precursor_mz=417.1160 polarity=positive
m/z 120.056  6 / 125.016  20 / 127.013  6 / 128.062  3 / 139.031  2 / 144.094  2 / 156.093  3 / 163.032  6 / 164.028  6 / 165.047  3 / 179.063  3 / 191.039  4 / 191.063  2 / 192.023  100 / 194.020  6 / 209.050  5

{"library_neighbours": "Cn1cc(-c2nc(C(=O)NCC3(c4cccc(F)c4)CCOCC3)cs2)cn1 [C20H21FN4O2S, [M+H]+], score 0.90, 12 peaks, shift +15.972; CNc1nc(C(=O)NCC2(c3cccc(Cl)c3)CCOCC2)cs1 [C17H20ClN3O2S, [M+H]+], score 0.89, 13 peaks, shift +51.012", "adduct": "[M+H]+", "formula": "C20H21ClN4O2S", "fragments": "209.050 C8H9N4OS+, 192.023 C8H6N3OS+, 164.028 C7H6N3S+, 163.032 C10H8Cl+, 125.016 C7H6Cl+", "diagnostic_ions": "125.016 = chlorobenzyl", "groups": "amide, benzene ring, pyrazole, thiazole, aryl chloride", "smiles": "Cn1cc(-c2nc(C(=O)NCC3(c4ccc(Cl)cc4)CCOCC3)cs2)cn1", "instrument": "Bruker timsTOF Pro 2", "collision_energy": "40 eV", "ccs": "203.7"}
